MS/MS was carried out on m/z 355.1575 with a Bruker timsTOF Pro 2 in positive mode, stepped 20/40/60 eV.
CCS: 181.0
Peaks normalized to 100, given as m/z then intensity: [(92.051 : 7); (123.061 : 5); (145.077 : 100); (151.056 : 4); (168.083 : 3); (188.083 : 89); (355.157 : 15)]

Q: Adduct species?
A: [M+H]+
Q: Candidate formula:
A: C19H19FN4O2
Q: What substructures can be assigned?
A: urea, benzene ring, imidazole, aryl fluoride
Q: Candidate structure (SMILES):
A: CC(NC(=O)N1CCOc2cccc(F)c2C1)c1nc2ccccc2[nH]1
Q: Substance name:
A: N-[(1S)-1-(1H-1,3-benzodiazol-2-yl)ethyl]-6-fluoro-2,3,4,5-tetrahydro-1,4-benzoxazepine-4-carboxamide
